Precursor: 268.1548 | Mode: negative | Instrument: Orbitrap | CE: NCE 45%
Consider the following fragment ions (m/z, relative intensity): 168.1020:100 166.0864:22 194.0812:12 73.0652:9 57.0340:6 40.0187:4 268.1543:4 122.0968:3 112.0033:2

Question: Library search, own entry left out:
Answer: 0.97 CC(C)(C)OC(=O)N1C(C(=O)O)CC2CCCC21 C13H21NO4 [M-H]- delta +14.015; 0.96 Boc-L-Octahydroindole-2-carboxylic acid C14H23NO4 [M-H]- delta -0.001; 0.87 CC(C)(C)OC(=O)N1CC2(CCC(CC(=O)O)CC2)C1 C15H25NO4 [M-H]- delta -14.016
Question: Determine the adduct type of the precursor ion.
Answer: [M-H]-
Question: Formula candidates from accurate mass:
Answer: C8H24N5O3P (+1.5 ppm), C14H23NO4 (-2.3 ppm), C7H20FN7O3 (+3.4 ppm); 7 CHNOPSFCl formulas within 5 ppm
Question: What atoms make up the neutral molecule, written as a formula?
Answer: C14H23NO4
Question: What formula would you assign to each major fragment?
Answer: 194.0812 C10H12NO3-, 168.1020 C9H14NO2-, 166.0864 C9H12NO2-
Question: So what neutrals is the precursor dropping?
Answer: C5H8O2 (a Boc group, as isobutene + CO2) to 168.1020
Question: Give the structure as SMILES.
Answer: CC(C)(C)OC(=O)N1CC2(CCCC2)CC1C(=O)O
